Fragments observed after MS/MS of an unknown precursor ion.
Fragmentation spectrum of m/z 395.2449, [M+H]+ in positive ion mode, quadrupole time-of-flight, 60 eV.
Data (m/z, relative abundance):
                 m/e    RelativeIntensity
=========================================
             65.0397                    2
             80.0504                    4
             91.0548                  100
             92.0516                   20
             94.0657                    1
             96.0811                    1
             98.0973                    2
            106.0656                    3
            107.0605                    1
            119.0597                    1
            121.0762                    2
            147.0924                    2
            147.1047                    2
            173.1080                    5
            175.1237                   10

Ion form [M+H]+; neutral M computed as 395.2449 - 1.0073 = 394.2376.
Of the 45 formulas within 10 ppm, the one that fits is C23H30N4O2 (+1.9 ppm, RDBE 11).
Reading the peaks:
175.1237 C11H15N2+, loss of C12H16N2O2
173.1080 C11H13N2+, loss of C12H18N2O2
92.0516 C6H6N+, loss of C17H25N3O2
91.0548 C7H7+, loss of C16H24N4O2; benzyl/tropylium
80.0504 C5H6N+, loss of C18H25N3O2
Pretty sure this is N(C(=O)C1CN(Cc2ccccc2)CCO1)C1CCN(Cc2ccncc2)CC1 - formula checks out as C23H30N4O2.
